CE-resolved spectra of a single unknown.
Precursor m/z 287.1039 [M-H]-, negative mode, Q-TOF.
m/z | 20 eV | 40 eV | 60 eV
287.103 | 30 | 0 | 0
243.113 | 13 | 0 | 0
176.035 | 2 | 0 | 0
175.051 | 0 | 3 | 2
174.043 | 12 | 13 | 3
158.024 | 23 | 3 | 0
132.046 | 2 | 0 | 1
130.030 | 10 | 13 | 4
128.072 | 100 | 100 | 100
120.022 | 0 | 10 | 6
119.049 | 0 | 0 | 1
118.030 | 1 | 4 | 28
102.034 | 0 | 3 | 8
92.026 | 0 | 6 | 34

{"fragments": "243.113 C14H15N2O2-; 174.043 C9H6N2O2-; 158.024 C9H4NO2-; 130.030 C8H4NO-; 128.072 C6H10NO2-; 118.030 C7H4NO-; 92.026 C6H4O-", "formula": "C15H16N2O4", "smiles": "O=C(O)C1CCCN(C(=O)Cc2noc3ccccc23)C1"}
